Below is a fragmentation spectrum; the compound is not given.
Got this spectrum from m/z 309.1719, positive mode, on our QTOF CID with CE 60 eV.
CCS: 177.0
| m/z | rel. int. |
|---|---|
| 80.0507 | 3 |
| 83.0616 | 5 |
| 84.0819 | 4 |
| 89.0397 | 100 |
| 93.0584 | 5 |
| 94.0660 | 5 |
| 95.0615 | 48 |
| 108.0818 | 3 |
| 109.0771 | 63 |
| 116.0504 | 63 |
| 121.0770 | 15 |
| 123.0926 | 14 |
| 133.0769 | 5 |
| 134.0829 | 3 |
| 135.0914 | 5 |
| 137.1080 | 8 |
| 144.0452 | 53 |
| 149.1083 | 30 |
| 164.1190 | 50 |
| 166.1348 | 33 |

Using [M+H]+, the arithmetic 309.1719 - 1.0073 gives 308.1646 Da for M.
A 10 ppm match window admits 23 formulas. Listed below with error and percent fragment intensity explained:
C15H21FN4O2 -0.7 ppm, 98%
C18H20N4O +3.0 ppm, 98%
C15H24N4OS -8.0 ppm, 98%
Equal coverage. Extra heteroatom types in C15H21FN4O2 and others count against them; C18H20N4O stands (+3.0 ppm, RDBE 11).
Assigned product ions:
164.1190 C9H14N3+, loss of C9H7NO
144.0452 C9H6NO+, loss of C9H15N3
116.0504 C8H6N+, loss of C10H15N3O
109.0771 C6H9N2+, loss of C12H12N2O
95.0615 C5H7N2+, loss of C13H14N2O
Parts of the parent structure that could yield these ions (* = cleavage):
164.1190 *N1CCC(c2cc(C)n[nH]2)CC1
144.0452 *C(=O)c1cc2ccccc2[nH]1
116.0504 *c1cc2ccccc2[nH]1
95.0615 *C(*)c1cc(C)n[nH]1
Taken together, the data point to 2-[4-(3-methyl-1H-pyrazol-5-yl)piperidine-1-carbonyl]-1H-indole (C18H20N4O; Cc1cc(C2CCN(C(=O)c3cc4ccccc4[nH]3)CC2)[nH]n1).
